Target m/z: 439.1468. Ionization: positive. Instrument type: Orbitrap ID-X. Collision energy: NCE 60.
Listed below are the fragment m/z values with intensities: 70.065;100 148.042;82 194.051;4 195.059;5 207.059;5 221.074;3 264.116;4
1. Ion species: [M+H]+
2. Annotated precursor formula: C19H27N4O4S2+
3. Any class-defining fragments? 70.065 = pyrrolinium (proline/pyrrolidine immonium)
4. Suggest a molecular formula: C19H26N4O4S2
5. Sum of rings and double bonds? 9
6. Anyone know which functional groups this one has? amide, methoxy, aniline nitrogen, sulfonamide, benzene ring, piperazine, pyrrolidine
7. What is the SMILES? COc1ccc(C)c2sc(N3CCN(C(=O)C4CCCN4S(C)(=O)=O)CC3)nc12
